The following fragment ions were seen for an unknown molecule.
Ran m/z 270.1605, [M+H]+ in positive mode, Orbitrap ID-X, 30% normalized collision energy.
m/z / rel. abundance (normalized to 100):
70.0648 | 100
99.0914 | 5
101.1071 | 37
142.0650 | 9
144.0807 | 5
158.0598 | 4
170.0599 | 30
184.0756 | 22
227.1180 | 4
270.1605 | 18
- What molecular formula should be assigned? C16H19N3O
- Which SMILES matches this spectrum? c1ccc2c(c1)CCC2Cc1nc(C2CCCN2)no1
